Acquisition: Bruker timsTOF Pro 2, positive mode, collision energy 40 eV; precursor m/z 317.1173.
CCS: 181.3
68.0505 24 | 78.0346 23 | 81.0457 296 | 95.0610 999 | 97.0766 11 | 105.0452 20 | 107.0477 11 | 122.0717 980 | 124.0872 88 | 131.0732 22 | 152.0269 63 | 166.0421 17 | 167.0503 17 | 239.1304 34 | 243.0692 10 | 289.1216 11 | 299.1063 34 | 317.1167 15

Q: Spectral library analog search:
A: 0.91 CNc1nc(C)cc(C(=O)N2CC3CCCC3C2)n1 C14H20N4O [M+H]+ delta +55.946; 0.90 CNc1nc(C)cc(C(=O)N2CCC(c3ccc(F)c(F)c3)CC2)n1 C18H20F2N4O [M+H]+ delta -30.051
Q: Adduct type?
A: [M+H]+
Q: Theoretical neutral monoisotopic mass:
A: 316.1091
Q: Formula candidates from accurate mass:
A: C8H19Cl2FN8 (+2.0 ppm), C16H17ClN4O (+3.0 ppm), C18H17FO4 (-3.4 ppm), C9H11F3N10 (-6.3 ppm), C13H17FN2O6 (+9.4 ppm); 60 CHNOPSFCl formulas within 10 ppm
Q: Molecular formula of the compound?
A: C16H17ClN4O
Q: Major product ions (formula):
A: 124.0872 C6H10N3+; 122.0717 C6H8N3+; 95.0610 C5H7N2+
Q: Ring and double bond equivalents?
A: 10
Q: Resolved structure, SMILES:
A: CNc1nc(C)cc(C(=O)N2c3ccc(Cl)cc3CC2C)n1
Q: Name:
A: 4-(5-chloro-2-methyl-2,3-dihydro-1H-indole-1-carbonyl)-N,6-dimethylpyrimidin-2-amine
